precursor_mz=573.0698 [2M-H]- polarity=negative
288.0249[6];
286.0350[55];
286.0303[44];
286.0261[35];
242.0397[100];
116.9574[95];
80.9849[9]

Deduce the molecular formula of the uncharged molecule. C12H14ClNO3S. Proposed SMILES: CC1CCC(C(=O)O)CN1C(=O)c1ccc(Cl)s1. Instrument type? Bruker timsTOF Pro 2. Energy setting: 20/40/60 eV combined. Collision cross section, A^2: 225.8.
